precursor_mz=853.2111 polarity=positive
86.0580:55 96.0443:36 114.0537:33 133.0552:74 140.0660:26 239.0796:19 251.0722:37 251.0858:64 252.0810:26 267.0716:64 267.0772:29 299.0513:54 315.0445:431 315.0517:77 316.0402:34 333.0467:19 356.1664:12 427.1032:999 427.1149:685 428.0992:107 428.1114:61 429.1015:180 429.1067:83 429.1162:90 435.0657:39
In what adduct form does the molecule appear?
[2M+H]+
Which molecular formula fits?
C20H18N4O5S
Compound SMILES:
Cc1noc(NS(=O)(=O)c2ccc(NC(=O)COc3ccc(C#N)cc3)cc2)c1C
MS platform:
Bruker timsTOF Pro 2
Energy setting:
20/40/60 eV combined
